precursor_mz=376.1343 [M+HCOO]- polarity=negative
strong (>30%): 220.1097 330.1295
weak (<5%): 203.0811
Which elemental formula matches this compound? C17H21N3O2S
Q: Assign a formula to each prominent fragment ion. 330.1295 C17H20N3O2S-, 220.1097 C11H14N3O2-
What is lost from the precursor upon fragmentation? CH2O2 (formic acid from the adduct) to 330.1295
Resolved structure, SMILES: c1ccsc1CCNC(=O)C(C)Nc1ccc(C)c(C(N)=O)c1
MS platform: Bruker timsTOF Pro 2
CE: 20 eV
CCS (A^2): 183.8
